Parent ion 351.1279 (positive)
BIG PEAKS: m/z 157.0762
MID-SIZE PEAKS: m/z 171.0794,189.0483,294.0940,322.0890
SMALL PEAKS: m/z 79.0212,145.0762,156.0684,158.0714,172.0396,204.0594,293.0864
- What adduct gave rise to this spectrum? [M+H]+
- What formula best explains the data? C19H18N4OS
- What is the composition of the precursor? C19H19N4OS+
- Major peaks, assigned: 322.0890 C17H14N4OS+; 293.0864 C16H13N4S+; 189.0483 C10H9N2S+
- Classification: Imidazopyridines
- Which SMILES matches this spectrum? CCOc1ccc(Nc2nc(-c3c(C)nc4ccccn34)cs2)cc1
- Instrument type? Orbitrap ID-X
- Which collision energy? NCE 60%
